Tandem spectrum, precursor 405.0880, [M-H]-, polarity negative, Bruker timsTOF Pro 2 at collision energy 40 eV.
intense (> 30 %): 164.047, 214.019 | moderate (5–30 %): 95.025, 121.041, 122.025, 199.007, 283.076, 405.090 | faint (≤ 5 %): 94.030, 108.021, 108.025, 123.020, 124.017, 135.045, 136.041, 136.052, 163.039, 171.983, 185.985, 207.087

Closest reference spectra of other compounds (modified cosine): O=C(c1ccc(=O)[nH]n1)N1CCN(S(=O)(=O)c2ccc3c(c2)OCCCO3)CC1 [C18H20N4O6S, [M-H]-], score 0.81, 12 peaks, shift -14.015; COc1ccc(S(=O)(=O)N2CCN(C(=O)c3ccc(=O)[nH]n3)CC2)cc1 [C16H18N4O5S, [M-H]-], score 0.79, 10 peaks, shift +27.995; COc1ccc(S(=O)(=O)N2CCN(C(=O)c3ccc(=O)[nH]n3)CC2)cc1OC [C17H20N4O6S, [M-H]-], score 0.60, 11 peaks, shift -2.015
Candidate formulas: C17H18N4O6S (+1.4 ppm), C13H23FO11S (+1.9 ppm), C23H19FN2S2 (-5.2 ppm), C11H18ClF3N6O5 (-6.5 ppm); 219 CHNOPSFCl formulas within 10 ppm
Formula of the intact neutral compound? C17H18N4O6S
Which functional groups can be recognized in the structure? amide, sulfonamide, benzene ring, piperazine
Deduced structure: O=C(c1ccc(=O)[nH]n1)N1CCN(S(=O)(=O)c2ccc3c(c2)OCCO3)CC1
